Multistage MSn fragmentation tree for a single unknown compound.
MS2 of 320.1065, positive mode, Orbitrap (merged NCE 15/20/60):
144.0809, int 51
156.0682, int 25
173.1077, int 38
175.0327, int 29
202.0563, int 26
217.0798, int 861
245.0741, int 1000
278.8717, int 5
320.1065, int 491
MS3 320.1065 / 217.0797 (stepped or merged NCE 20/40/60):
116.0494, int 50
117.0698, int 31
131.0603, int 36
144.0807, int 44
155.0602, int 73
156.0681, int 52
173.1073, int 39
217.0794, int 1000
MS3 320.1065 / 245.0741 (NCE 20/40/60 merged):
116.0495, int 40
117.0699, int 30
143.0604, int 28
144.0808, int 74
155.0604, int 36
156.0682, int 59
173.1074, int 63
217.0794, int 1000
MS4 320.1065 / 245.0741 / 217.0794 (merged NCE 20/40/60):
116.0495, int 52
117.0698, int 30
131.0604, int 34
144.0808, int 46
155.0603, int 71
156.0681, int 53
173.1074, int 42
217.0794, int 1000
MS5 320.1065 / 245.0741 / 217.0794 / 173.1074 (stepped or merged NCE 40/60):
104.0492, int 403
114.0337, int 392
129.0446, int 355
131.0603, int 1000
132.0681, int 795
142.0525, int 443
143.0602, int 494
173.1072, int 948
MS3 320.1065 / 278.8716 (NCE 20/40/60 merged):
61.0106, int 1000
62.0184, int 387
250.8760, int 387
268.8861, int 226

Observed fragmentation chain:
C15H18N3O3S+, minus C3H5NO3 gives C12H13N2S+
C15H18N3O3S+, minus C2H5NO2 gives C13H13N2OS+, minus CO gives C12H13N2S+, minus CS gives C11H13N2+
Question: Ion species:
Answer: [M+H]+
Question: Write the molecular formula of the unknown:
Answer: C15H17N3O3S
Question: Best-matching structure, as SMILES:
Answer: N#Cc1cc2c(nc1SCC(=O)NCC(=O)O)CCCCC2
